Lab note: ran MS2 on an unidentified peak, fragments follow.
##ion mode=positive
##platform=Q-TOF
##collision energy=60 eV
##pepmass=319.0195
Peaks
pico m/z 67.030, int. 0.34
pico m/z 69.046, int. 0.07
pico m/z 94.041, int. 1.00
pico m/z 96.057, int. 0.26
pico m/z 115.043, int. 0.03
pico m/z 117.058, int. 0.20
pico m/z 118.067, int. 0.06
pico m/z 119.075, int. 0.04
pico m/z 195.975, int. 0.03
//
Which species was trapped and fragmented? [M+H]+. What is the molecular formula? C13H11BrN4O. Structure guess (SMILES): Nc1nccnc1C(=O)N1CCc2cc(Br)ccc21.
